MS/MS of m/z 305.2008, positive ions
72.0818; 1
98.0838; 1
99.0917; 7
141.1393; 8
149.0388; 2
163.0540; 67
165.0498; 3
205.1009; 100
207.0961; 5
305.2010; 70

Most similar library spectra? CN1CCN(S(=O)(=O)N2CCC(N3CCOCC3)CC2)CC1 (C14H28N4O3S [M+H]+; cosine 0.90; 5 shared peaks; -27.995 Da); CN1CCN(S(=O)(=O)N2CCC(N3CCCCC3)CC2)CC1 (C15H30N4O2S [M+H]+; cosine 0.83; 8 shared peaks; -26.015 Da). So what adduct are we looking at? [M+H]+. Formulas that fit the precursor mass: C13H28N4O2S (+0.7 ppm), C13H25FN4O3 (+8.1 ppm), C9H24N10S (+9.6 ppm); 12 CHNOPSFCl formulas within 10 ppm. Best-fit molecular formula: C13H28N4O2S. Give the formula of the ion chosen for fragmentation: C13H29N4O2S+. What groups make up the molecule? tertiary amine, sulfonamide, piperazine. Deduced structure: CC(C)CN1CCN(S(=O)(=O)N2CCN(C)CC2)CC1. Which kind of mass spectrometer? Bruker timsTOF Pro 2. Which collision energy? 20 eV. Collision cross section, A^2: 170.1.
